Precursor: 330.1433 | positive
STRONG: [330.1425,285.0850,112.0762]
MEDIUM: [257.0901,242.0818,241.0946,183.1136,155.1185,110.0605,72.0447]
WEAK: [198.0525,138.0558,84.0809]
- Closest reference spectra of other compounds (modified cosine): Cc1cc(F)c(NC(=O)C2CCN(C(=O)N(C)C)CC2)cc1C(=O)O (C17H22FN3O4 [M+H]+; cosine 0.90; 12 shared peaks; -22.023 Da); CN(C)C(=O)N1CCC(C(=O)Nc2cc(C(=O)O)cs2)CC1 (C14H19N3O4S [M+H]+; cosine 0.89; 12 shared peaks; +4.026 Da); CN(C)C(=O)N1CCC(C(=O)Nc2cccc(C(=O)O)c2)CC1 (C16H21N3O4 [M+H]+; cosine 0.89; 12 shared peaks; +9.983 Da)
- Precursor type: [M+H]+
- Candidate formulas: C10H16FN9O3 (0.0 ppm), C15H18F3N3O2 (+2.8 ppm), C13H29ClNO2PS (+4.6 ppm), C11H25Cl2N5O2 (-7.6 ppm); 48 CHNOPSFCl formulas within 10 ppm
- State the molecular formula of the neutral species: C15H18F3N3O2
- Peak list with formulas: 285.0850 C13H12F3N2O2+; 257.0901 C12H12F3N2O+; 242.0818 C12H11F3NO+; 241.0946 C12H12F3N2+; 183.1136 C9H15N2O2+; 112.0762 C6H10NO+; 110.0605 C6H8NO+; 72.0447 C3H6NO+
- Report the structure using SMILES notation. CN(C)C(=O)N1CCC(C(=O)Nc2cc(F)c(F)cc2F)CC1
- Instrument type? Bruker timsTOF Pro 2
- Collision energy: 20 eV
- Collision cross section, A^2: 173.0
